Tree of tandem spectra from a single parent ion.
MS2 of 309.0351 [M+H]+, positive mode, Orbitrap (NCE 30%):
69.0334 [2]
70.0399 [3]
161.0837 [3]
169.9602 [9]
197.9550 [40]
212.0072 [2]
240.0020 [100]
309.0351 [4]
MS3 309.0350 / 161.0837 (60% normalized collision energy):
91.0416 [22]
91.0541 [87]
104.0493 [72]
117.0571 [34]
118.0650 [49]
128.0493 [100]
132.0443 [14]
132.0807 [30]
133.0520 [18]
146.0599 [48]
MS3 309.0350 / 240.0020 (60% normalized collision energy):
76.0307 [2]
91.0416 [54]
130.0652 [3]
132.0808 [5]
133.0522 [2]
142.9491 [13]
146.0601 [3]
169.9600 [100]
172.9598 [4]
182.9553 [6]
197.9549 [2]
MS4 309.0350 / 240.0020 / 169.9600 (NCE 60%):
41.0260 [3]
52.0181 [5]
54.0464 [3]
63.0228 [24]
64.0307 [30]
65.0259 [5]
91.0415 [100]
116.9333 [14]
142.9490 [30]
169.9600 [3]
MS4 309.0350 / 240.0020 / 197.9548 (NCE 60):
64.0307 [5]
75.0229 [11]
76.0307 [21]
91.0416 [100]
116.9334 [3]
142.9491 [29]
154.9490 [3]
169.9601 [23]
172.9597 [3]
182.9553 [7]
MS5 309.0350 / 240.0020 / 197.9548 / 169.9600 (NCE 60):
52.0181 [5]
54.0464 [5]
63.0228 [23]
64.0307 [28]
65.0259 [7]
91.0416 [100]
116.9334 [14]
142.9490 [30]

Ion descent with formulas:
C12H14BrN4O+, minus C2H3BrN3 gives C10H11NO+
C12H14BrN4O+, minus C2H3N3 gives C10H11BrNO+, minus C4H6O gives C6H5BrN+
C12H14BrN4O+, minus C2H3N3 gives C10H11BrNO+, minus C3H6 gives C7H5BrNO+, minus CO gives C6H5BrN+
{"formula": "C12H13BrN4O", "smiles": "CC(Cn1cncn1)C(=O)Nc1ccc(Br)cc1"}
